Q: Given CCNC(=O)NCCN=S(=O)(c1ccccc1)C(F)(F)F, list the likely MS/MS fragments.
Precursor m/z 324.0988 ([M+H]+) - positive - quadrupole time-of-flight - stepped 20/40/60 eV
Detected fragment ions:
Big peaks (> 30 %): 115.0870 [C5H11N2O+]
Mid-size peaks (5–30 %): 125.0061 236.0358 [C9H9F3NOS+] 253.0623 [C9H12F3N2OS+] 279.0414 [C10H10F3N2O2S+]
Small peaks (≤ 5 %): 78.0472 91.0549 97.0111 210.0200 [C7H7F3NOS+]
Ion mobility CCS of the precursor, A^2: 164.6
